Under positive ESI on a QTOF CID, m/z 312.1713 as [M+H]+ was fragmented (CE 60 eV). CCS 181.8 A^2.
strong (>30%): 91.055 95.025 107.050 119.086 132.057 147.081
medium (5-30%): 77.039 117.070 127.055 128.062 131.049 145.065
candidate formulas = C18H21N3O2 (+2.1 ppm), C17H26ClNO2 (-3.8 ppm), C15H25N3O2S (-8.8 ppm); 26 CHNOPSFCl formulas within 10 ppm
formula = C18H21N3O2
diagnostic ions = 107.050 = hydroxybenzyl; 91.055 = benzyl/tropylium; 77.039 = phenyl
name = 1-cyclobutyl-N-(6-hydroxy-1,2,3,4-tetrahydronaphthalen-2-yl)-1H-pyrazole-5-carboxamide
smiles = O=C(NC1CCc2cc(O)ccc2C1)c1ccnn1C1CCC1
